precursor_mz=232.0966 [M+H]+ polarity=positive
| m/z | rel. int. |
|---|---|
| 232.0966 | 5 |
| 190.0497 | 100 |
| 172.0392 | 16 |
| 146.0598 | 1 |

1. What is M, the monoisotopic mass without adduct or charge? 231.0895
2. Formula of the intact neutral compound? C13H13NO3
3. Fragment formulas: 190.0497 C10H8NO3+, 172.0392 C10H6NO2+
4. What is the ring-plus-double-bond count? 8
5. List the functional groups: carboxylic acid, benzene ring, pyridine
6. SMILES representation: CC(C)n1cc(C(=O)O)c2ccccc2c1=O
7. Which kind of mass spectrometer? Orbitrap ID-X
8. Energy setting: NCE 30%
